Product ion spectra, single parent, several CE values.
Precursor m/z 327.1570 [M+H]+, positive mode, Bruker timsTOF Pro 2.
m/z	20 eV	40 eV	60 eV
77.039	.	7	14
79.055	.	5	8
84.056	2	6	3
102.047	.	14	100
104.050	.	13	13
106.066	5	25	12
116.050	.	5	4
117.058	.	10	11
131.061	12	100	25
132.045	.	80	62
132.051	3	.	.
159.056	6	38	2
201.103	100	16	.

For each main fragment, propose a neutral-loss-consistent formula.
201.103 C12H13N2O+, 159.056 C9H7N2O+, 132.045 C8H6NO+, 131.061 C8H7N2+, 117.058 C8H7N+, 106.066 C7H8N+, 104.050 C7H6N+, 77.039 C6H5+
Molecular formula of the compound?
C16H18N6O2
Which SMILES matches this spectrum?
CCCc1nc(C(NC(=O)Nc2cn[nH]c2)c2ccccc2)no1
